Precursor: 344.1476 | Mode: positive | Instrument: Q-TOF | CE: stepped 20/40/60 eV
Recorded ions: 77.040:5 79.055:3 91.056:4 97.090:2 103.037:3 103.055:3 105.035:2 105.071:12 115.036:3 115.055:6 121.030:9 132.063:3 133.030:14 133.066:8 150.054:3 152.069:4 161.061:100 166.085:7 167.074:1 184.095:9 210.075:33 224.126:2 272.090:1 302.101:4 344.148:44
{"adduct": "[M+H]+", "formula": "C17H20F3NO3", "smiles": "C=CCOc1ccccc1C(=O)N1CCC(OC)(C(F)(F)F)CC1"}
